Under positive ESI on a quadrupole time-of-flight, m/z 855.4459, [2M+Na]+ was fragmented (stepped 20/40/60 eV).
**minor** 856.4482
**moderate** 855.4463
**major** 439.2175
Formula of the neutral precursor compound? C24H30F2N2O2.
